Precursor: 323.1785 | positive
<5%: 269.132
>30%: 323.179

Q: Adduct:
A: [M+H]+
Q: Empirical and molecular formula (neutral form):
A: C17H26N2O2S
Q: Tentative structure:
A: Cc1ccc(S(=O)(=O)N2CCCN(C3CCC3)CC2)cc1C
Q: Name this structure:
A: 1-cyclobutyl-4-((3,4-dimethylphenyl)sulfonyl)-1,4-diazepane
Q: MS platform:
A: Orbitrap ID-X
Q: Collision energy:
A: NCE 20%
